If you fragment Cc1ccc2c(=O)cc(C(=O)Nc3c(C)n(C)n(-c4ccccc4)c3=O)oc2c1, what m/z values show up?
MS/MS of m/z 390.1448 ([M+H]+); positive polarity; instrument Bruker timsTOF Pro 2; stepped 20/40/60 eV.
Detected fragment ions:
390.146 : 1000 <C22H20N3O4+> | 372.135 : 323 <C22H18N3O3+>
290.082 : 66 | 269.093 : 28
187.040 : 294 <C11H7O3+> | 159.045 : 191 <C10H7O2+>
143.061 : 35 <C9H7N2+> | 131.050 : 99 <C9H7O+>
115.055 : 261 <C9H7+> | 103.055 : 528 <C8H7+>
77.039 : 22 <C6H5+>
Ion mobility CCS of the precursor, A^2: 199.5
